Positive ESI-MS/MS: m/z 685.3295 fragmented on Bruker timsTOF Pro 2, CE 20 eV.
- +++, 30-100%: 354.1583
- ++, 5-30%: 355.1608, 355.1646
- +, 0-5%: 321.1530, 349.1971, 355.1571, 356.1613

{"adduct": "[2M+Na]+", "formula": "C18H22FN3O2", "precursor_ion": "C36H44F2N6NaO4+", "fragments": "354.1583 C18H22FN3NaO2+"}
